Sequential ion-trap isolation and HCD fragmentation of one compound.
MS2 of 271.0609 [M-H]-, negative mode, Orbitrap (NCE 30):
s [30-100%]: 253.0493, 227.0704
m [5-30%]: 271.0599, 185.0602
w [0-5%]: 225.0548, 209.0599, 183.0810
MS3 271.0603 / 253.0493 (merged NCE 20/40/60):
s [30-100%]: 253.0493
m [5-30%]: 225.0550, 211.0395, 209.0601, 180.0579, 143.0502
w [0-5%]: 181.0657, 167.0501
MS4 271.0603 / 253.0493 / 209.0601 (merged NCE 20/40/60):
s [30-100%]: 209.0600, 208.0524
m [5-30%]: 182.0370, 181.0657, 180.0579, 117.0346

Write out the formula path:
C15H11O5-, minus H2O gives C15H9O4-, minus CO2 gives C14H9O2-
Question: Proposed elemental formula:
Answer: C15H12O5
Question: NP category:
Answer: Shikimates and Phenylpropanoids; Coumarins; Isocoumarins
Question: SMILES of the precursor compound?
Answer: O=C1OC(c2ccc(O)cc2)Cc2cc(O)cc(O)c21
Question: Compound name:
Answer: (3R)-6,8-dihydroxy-3-(4-hydroxyphenyl)-3,4-dihydroisochromen-1-one
